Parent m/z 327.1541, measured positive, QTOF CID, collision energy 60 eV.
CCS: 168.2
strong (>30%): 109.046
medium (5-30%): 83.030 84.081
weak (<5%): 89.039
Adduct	[M+H]+
Neutral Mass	326.1464
Formula	C16H23FN2O2S
Precursor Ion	C16H24FN2O2S+
Fragments	109.046 C7H6F+; 84.081 C5H10N+
Smiles	O=S(=O)(Cc1ccc(F)cc1)N1CCCC1CN1CCCC1
